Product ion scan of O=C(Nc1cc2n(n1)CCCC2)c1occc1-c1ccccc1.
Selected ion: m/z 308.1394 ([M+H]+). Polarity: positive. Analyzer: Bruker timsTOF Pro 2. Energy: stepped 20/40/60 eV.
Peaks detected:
308.1400 (100) C18H18N3O2+
164.0826 (52) C8H10N3O+
122.0356 (41) C5H4N3O+
115.0549 (23) C9H7+
290.1299 (21) C18H16N3O+
145.0655 (15) C10H9O+
171.0453 (14) C11H7O2+
127.0547 (8) C10H7+
117.0707 (7) C9H9+
235.0786 (5)
220.0850 (3)
136.0878 (3) C7H10N3+
CCS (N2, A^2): 174.6
